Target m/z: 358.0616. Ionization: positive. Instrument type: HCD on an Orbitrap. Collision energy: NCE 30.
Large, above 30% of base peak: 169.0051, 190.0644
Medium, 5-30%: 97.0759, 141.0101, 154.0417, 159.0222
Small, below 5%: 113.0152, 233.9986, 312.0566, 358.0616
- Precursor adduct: [M+H]+
- What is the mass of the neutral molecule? 357.0550
- Identify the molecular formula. C14H16ClN3O4S
- Annotated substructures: carboxylic acid; sulfonamide; benzene ring; pyrazole; aryl chloride
- Top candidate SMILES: Cc1cnn(C)c1S(=O)(=O)N(C)C(C(=O)O)c1ccccc1Cl
